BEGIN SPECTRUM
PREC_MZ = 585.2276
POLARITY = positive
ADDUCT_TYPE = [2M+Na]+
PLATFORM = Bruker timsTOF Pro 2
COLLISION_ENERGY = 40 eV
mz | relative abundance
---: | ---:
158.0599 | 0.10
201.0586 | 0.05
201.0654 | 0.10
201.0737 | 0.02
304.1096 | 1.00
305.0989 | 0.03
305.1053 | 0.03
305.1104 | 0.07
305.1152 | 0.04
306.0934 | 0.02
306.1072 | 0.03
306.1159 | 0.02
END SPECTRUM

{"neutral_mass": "281.1198", "formula": "C13H19N3O2S", "smiles": "Cc1cc(C)c(CNC(=O)N2CCSCC2)c(=O)[nH]1", "name": "N-[(4,6-dimethyl-2-oxo-1,2-dihydropyridin-3-yl)methyl]thiomorpholine-4-carboxamide"}
